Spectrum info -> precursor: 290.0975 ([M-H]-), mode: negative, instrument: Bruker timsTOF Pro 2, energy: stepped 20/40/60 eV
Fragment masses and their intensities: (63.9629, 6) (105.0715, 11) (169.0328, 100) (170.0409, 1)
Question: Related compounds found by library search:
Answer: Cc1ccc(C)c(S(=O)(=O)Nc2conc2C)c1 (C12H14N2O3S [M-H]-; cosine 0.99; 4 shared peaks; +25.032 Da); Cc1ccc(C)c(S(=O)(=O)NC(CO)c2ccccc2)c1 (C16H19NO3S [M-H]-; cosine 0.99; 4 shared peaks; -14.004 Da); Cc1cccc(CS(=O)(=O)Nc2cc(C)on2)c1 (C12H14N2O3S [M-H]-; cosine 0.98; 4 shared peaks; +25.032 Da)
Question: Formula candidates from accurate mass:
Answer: C14H17N3O2S (+2.2 ppm), C11H15F2N3O4 (+5.9 ppm), C7H20ClFN5O2P (+7.1 ppm); 35 CHNOPSFCl formulas within 10 ppm
Question: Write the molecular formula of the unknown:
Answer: C14H17N3O2S
Question: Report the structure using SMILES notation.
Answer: Cc1ccc(S(=O)(=O)Cc2nc(C3CC3)n[nH]2)cc1C
